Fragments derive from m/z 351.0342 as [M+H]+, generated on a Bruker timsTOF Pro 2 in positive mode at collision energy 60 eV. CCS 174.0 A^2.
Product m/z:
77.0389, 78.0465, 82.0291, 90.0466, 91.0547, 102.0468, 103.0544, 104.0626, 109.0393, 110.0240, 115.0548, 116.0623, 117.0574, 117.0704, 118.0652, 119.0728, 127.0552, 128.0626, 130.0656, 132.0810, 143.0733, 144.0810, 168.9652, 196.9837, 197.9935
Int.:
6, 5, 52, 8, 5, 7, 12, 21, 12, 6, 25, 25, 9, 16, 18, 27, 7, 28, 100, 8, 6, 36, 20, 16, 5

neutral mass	350.0266
precursor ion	C15H16BrN2O3+
fragments	168.9652 C7H6Br+, 144.0810 C10H10N+, 130.0656 C9H8N+, 128.0626 C10H8+, 116.0623 C9H8+, 115.0548 C9H7+, 104.0626 C8H8+, 82.0291 C4H4NO+
formula	C15H15BrN2O3
rdbe	9
groups	amide; benzene ring; morpholine; aryl bromide
smiles	O=C(Cc1ccon1)N1CCOC(c2cccc(Br)c2)C1
